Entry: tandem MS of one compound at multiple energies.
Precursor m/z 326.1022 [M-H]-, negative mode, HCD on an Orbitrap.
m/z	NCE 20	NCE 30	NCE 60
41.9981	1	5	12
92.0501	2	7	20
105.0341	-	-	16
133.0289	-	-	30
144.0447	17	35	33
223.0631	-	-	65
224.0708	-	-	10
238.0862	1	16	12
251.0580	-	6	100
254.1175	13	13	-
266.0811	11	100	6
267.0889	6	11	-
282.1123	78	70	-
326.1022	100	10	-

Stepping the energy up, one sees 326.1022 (C18H16NO5-) lose its lead to 251.0580 (C15H9NO3-).
Fragments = 282.1123 C17H16NO3-; 267.0889 C16H13NO3-; 266.0811 C16H12NO3-; 254.1175 C16H16NO2-; 251.0580 C15H9NO3-; 238.0862 C15H12NO2-; 144.0447 C9H6NO-; 133.0289 C8H5O2-
Formula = C18H17NO5
Smiles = COc1ccc(C=CC(=O)Nc2ccccc2C(=O)O)cc1OC
Name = tranilast
